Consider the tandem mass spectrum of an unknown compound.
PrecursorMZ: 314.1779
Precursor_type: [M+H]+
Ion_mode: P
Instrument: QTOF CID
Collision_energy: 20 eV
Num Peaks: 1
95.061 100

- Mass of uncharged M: 313.1703
- What's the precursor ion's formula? C17H21FN5+
- Assigned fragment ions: 95.061 C5H7N2+
- m/z 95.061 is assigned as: C5H7N2+
- m/z 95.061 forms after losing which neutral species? C12H14FN3
- What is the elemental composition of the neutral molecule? C17H20FN5
- Ring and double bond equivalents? 10
- What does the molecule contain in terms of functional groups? secondary amine; aniline nitrogen; nitrile; benzene ring; piperidine; pyrazole; aryl fluoride
- Which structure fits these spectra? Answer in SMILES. Cn1cc(CNC2CCCN(c3ccc(C#N)cc3F)C2)cn1
